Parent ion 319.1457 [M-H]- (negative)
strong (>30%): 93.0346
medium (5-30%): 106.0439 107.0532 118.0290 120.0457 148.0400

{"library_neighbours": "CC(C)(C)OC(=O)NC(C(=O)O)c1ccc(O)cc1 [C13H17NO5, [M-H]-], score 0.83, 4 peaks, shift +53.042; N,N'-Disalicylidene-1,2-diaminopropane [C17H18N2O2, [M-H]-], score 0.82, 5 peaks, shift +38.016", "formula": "C20H20N2O2", "groups": "phenol, urea, benzene ring", "name": "1-[(3-hydroxyphenyl)methyl]-3-methyl-3-[(naphthalen-2-yl)methyl]urea", "smiles": "CN(Cc1ccc2ccccc2c1)C(=O)NCc1cccc(O)c1", "instrument": "Bruker timsTOF Pro 2", "collision_energy": "60 eV", "ccs": "179.7"}
